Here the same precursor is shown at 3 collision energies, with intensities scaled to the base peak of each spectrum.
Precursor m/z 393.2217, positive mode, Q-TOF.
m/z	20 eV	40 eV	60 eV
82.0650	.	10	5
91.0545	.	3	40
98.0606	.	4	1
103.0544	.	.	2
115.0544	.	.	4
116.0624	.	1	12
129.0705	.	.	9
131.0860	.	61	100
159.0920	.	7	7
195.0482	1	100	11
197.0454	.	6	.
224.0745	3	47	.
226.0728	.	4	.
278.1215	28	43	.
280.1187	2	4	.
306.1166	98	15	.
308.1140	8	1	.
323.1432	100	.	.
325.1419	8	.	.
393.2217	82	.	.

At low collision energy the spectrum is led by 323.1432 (C16H23N2O3S+); at high energy, 131.0860 (C10H11+) takes over.
Q: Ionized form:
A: [M+H]+
Q: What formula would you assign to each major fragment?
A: 323.1432 C16H23N2O3S+, 306.1166 C16H20NO3S+, 278.1215 C15H20NO2S+, 224.0745 C11H14NO2S+, 195.0482 C10H11O2S+, 131.0860 C10H11+, 116.0624 C9H8+, 91.0545 C7H7+
Q: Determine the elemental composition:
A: C21H32N2O3S
Q: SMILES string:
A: c1cc(S(=O)(=O)N2CCC(C(=O)NC(C)(C)CC)CC2)cc2c1CCCC2
